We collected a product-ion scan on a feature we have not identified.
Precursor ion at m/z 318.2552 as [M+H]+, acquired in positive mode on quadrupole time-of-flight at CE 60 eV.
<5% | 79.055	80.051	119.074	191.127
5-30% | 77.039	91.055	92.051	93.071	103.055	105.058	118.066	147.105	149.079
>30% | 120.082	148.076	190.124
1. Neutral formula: C19H31N3O
2. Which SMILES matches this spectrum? CCN(c1ccc(C(=O)NC2(CN(C)C)CCC2)cc1)C(C)C
